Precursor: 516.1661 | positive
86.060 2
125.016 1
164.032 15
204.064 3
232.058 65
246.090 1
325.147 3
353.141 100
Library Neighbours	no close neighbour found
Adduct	[M+H]+
Formula	C27H25ClF3N3O2
Fragments	353.141 C21H22ClN2O+; 232.058 C10H9F3NO2+; 164.032 C6H5F3NO+
Class	Stilbenes
Smiles	CC(NC(=O)C(C)(C)Oc1ccc(C(F)(F)F)cn1)C(Cc1ccc(Cl)cc1)c1cccc(C#N)c1
Instrument	Orbitrap ID-X
Collision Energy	15% (normalized)
